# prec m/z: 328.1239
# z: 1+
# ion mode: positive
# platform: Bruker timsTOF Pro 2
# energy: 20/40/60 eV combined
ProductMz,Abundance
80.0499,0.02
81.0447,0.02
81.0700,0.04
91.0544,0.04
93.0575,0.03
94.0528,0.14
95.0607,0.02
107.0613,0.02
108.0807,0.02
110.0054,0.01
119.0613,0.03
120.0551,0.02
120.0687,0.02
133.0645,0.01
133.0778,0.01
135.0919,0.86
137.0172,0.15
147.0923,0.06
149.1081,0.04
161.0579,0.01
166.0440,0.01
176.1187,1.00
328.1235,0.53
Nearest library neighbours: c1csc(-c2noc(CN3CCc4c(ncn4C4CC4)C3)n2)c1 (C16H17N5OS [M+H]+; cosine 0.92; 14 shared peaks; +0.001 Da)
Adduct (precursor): [M+H]+
Exact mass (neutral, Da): 327.1154
Formulas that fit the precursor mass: C16H17N5OS (+3.8 ppm), C13H27ClNO2PS (-6.9 ppm), C14H27Cl2NOS (-7.4 ppm), C13H23F2NO2S2 (+8.5 ppm); 50 CHNOPSFCl formulas within 10 ppm
Composition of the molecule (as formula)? C16H17N5OS
Give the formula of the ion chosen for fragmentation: C16H18N5OS+
What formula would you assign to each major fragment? 176.1187 C10H14N3+; 137.0172 C6H5N2S+; 135.0919 C8H11N2+
Structural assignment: c1sccc1-c1noc(CN2CCc3c(ncn3C3CC3)C2)n1
